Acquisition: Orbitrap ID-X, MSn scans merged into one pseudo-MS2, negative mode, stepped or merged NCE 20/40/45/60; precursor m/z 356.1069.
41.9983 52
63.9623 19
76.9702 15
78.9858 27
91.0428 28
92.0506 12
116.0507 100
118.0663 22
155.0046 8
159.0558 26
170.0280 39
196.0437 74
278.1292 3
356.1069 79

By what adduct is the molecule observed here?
[M-H]-
Formula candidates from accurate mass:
C16H21F2N3S2 (-0.9 ppm), C19H12FN7 (+1.0 ppm), C18H19N3O3S (-1.5 ppm), C13H22F2NO6P (-3.1 ppm), C18H17ClFN5 (-4.1 ppm); 45 CHNOPSFCl formulas within 5 ppm
Which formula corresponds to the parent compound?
C18H19N3O3S
Structure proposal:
CC(NC(=O)c1cccc(CC#N)c1)c1ccccc1NS(C)(=O)=O
